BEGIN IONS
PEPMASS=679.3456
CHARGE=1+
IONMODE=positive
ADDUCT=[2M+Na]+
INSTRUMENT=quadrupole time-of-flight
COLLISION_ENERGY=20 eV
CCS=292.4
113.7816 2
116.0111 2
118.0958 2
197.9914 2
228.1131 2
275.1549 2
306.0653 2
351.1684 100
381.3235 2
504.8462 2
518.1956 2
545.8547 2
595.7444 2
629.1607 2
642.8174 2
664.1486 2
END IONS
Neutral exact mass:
328.1787
Formula:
C19H24N2O3
Can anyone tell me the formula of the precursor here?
C38H48N4NaO6+
Which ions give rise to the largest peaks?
351.1684 C19H24N2NaO3+
Sum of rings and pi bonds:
9
Structure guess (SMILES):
CCCOc1nc2ccccc2cc1C(=O)N(C)CC1CC(O)C1
